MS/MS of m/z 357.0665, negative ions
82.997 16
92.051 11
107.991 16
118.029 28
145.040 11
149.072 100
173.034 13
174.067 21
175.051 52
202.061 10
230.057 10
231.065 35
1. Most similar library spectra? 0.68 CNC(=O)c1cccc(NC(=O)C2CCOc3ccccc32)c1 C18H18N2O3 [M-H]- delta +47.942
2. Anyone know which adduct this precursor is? [M-H]-
3. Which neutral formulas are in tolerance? C16H14N4O4S (+0.6 ppm), C13H15FN4O5S (-2.6 ppm), C12H20Cl2F4O3 (+3.4 ppm), C16H15ClN6S (-8.3 ppm); 132 CHNOPSFCl formulas within 10 ppm
4. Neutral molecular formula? C16H14N4O4S
5. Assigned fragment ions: 174.067 C9H8N3O-, 149.072 C8H9N2O-, 118.029 C7H4NO-
6. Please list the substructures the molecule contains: amide, benzene ring, thiophene
7. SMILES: CNC(=O)c1cccc(NC(=O)Cn2nc(-c3cccs3)oc2=O)c1
8. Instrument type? Bruker timsTOF Pro 2
9. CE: 40 eV
10. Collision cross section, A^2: 189.5
